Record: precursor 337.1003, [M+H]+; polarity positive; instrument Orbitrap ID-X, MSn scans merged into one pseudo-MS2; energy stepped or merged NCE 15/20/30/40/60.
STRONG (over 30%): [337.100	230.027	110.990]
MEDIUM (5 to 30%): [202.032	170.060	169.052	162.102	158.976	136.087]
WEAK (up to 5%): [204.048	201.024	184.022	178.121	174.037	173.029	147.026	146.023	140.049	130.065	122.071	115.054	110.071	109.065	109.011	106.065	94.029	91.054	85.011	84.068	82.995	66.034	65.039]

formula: C19H16N2O2S
fragments: 230.027 C12H8NO2S+; 202.032 C11H8NOS+; 174.037 C10H8NS+; 110.990 C5H3OS+; 82.995 C4H3S+
groups: amide, benzene ring, thiophene
smiles: Cc1cccc(NC(=O)c2cccc(NC(=O)c3cccs3)c2)c1
